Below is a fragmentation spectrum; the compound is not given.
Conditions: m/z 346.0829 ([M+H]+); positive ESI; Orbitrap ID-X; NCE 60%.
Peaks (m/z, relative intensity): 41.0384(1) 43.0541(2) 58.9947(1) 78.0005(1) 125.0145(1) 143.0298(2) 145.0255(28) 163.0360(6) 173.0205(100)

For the [M+H]+ case the neutral comes to 346.0829 - 1.0073 = 345.0756 Da.
Of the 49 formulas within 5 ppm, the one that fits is C14H14F3N3O2S (-0.8 ppm, RDBE 8).
MS2 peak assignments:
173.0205 C8H4F3O+, loss of C6H11N3OS
145.0255 C7H4F3+, loss of C7H11N3O2S
Match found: C14H14F3N3O2S / CCCSc1nnc(CNC(=O)c2cccc(C(F)(F)F)c2)o1
